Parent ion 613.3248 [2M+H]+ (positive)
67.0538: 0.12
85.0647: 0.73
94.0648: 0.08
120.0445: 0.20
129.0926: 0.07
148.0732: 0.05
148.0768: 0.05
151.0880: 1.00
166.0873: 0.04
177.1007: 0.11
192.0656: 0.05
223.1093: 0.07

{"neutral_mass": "306.1580", "formula": "C16H22N2O4", "precursor_ion": "C32H45N4O8+", "fragments": "177.1007 C10H13N2O+; 151.0880 C8H11N2O+; 120.0445 C7H6NO+; 85.0647 C5H9O+; 67.0538 C5H7+", "smiles": "CNC(=O)c1ccc(NC(=O)C(C)OCC2CCCO2)cc1", "instrument": "Bruker timsTOF Pro 2", "collision_energy": "60 eV", "ccs": "244.3"}
